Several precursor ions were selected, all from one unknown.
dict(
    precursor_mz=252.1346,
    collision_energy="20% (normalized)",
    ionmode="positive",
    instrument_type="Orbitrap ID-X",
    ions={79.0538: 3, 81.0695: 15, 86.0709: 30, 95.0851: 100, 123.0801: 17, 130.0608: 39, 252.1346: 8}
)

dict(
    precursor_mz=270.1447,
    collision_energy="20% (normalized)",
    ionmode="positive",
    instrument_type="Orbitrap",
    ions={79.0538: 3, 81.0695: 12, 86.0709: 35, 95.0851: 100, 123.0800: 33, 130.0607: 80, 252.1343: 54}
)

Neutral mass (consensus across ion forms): 269.1379 from 252.1346 as [M+H-H2O]+; 269.1374 from 270.1447 as [M+H]+
{"formula": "C12H19N3O4", "fragments": "from the [M+H-H2O]+ precursor, 130.0608 C4H8N3O2+; 123.0801 C8H11O+; 95.0851 C7H11+; 86.0709 C3H8N3+; 81.0695 C6H9+", "smiles": "O=C(CC1(O)CCCCC1)NCCc1nc(=O)o[nH]1"}
